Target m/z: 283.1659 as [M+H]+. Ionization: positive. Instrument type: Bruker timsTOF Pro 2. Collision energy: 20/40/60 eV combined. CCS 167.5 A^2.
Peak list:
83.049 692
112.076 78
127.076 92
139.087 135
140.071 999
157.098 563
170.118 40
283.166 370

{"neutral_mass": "282.1580", "precursor_ion": "C14H23N2O4+", "fragments": "157.098 C7H13N2O2+; 140.071 C7H10NO2+; 83.049 C5H7O+", "formula": "C14H22N2O4", "rdbe": "5", "groups": "amide; imide", "name": "N-[2-(2,6-dioxopiperidin-1-yl)ethyl]-2-(oxan-4-yl)acetamide", "smiles": "O=C(CC1CCOCC1)NCCN1C(=O)CCCC1=O"}
